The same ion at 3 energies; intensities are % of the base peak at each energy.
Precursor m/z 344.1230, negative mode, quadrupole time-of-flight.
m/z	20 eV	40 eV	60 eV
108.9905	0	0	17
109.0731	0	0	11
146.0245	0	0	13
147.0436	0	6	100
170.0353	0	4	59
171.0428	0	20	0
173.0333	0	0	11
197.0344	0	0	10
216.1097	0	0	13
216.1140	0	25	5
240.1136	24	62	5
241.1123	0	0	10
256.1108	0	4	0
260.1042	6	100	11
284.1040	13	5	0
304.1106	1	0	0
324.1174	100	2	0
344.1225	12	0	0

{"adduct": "[M-H]-", "fragments": "324.1174 C15H16F2N3O3-; 284.1040 C15H14N3O3-; 260.1042 C13H14N3O3-; 240.1136 C14H14N3O-; 216.1140 C12H14N3O-; 146.0245 C8H4NO2-; 108.9905 C3F3O-", "formula": "C15H18F3N3O3", "smiles": "O=C(CC(F)(F)F)NCC1CCCN(c2cccc(C(=O)O)n2)C1", "name": "6-{3-[(3,3,3-trifluoropropanamido)methyl]piperidin-1-yl}pyridine-2-carboxylic acid"}
